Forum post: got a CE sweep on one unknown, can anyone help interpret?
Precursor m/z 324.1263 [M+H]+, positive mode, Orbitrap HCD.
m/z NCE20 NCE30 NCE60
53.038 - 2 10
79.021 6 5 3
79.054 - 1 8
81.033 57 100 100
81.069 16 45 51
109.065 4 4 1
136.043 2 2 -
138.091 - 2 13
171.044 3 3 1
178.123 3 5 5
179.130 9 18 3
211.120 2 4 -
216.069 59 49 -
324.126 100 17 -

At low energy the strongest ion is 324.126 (C16H22NO4S+), but at high energy 81.033 (C5H5O+) outgrows it.
Can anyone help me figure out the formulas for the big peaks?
216.069 C9H14NO3S+; 179.130 C11H17NO+; 138.091 C8H12NO+; 81.069 C6H9+; 81.033 C5H5O+; 53.038 C4H5+
Which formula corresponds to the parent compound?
C16H21NO4S
Which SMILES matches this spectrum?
O=C(C1CC=CCC1)N1CCC(S(=O)(=O)Cc2ccco2)C1
